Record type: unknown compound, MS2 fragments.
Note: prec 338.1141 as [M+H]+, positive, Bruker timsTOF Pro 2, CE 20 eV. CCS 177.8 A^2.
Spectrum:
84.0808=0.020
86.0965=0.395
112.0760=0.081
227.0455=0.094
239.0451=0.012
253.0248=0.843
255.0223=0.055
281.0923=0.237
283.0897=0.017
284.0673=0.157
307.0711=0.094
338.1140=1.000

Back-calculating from [M+H]+, 338.1141 - 1.0073 yields a neutral mass of 337.1068 Da.
Accurate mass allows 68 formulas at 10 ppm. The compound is C16H17F2N3OS (+2.3 ppm, 9 rings plus double bonds).
So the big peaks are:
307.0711 C15H13F2N2OS+, loss of methylamine (CH5N)
284.0673 C12H12F2N3OS+, loss of C4H6
253.0248 C11H7F2N2OS+, loss of C5H11N
227.0455 C10H9F2N2S+, loss of C6H9NO
86.0965 C5H12N+, loss of C11H6F2N2OS
Matched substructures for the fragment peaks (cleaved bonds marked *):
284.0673 *N(C)C(=O)Nc1ncc(Cc2c(F)cccc2F)s1
253.0248 *C(=O)Nc1ncc(Cc2c(F)cccc2F)s1
227.0455 *Nc1ncc(Cc2c(F)cccc2F)s1
86.0965 *N(C)CC1CC1
The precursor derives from 3-(cyclopropylmethyl)-1-{5-[(2,6-difluorophenyl)methyl]-1,3-thiazol-2-yl}-3-methylurea (C16H17F2N3OS), SMILES CN(CC1CC1)C(=O)Nc1ncc(Cc2c(F)cccc2F)s1.
